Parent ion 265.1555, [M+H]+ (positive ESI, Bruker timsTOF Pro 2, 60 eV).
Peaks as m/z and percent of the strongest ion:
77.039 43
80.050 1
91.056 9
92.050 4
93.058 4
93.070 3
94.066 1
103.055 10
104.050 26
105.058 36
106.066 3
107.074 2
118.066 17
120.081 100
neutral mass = 264.1474
precursor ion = C14H21N2O3+
fragments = 120.081 C8H10N+, 118.066 C8H8N+, 105.058 C7H7N+, 104.050 C7H6N+, 103.055 C8H7+, 93.058 C6H7N+, 91.056 C7H7+, 77.039 C6H5+
diagnostic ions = 77.039 = phenyl
formula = C14H20N2O3
rdbe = 6
groups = amide, alcohol, aniline nitrogen, benzene ring, pyrrolidine
smiles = CN(CC(=O)N1CC(O)CC1CO)c1ccccc1
